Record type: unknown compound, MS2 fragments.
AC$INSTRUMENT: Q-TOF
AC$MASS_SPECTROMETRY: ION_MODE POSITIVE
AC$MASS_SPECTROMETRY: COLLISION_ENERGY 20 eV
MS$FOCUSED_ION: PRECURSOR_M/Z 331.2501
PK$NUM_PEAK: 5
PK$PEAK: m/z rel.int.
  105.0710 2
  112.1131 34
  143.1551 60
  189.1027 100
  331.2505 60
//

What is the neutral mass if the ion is [M+H]+? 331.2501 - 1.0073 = 330.2428 Da.
Mass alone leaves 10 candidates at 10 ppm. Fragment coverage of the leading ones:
C19H30N4O +2.6 ppm, 100%
C14H30F4N4 +6.6 ppm, 81%
C12H27FN10 +7.3 ppm, 100%
The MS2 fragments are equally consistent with C19H30N4O and with C12H27FN10; C19H30N4O is the formula (+2.6 ppm, RDBE 7).
Identify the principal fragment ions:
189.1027 C11H13N2O+, loss of C8H18N2
143.1551 C8H19N2+, loss of C11H12N2O
112.1131 C7H14N+, loss of C12H17N3O
Annotation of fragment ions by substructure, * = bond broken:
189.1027 *C(=O)NCC1Cc2ccccc2CN1
143.1551 *N1CCC(CCNC)CC1
Structure: CNCCC1CCN(C(=O)NCC2Cc3ccccc3CN2)CC1 (C19H30N4O).
